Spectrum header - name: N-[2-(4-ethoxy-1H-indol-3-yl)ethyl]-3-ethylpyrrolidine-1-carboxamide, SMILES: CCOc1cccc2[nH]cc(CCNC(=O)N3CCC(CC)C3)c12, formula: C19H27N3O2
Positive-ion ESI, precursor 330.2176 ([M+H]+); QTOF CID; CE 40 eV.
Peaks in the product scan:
160.076 999 C10H10NO+
188.108 981 C12H14NO+
159.068 533 C10H9NO+
100.113 389 C6H14N+
160.113 320 C11H14N+
126.092 259 C7H12NO+
132.081 213 C9H10N+
144.081 161 C10H10N+
145.089 128 C10H11N+
83.086 118 C6H11+
98.097 86 C6H12N+
131.073 76 C9H9N+
115.055 75 C9H7+
130.066 64 C9H8N+
117.070 57
148.076 54 C9H10NO+
CCS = 174.8
